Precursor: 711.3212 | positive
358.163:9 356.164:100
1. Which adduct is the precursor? [2M+H]+
2. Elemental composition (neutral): C16H25N3O4S
3. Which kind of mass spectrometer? Bruker timsTOF Pro 2
4. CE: 20 eV
5. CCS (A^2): 262.4
